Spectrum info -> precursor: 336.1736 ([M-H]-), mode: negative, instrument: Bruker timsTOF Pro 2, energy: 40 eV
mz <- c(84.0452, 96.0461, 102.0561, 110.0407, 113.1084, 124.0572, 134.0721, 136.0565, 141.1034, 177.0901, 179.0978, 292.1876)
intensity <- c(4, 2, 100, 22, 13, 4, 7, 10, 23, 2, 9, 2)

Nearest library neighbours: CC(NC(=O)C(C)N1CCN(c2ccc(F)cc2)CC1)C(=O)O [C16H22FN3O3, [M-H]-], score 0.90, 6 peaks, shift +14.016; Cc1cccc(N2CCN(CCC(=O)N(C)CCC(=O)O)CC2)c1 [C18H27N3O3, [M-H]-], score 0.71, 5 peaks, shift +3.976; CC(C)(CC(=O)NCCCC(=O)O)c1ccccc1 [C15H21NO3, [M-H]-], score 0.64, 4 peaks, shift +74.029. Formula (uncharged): C17H24FN3O3. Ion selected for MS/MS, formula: C17H23FN3O3-. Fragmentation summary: 141.1034 C7H13N2O-; 110.0407 C6H5FN-; 102.0561 C4H8NO2-. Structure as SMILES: CC(C(=O)N(C)C(C)C(=O)O)N1CCN(c2ccc(F)cc2)CC1.
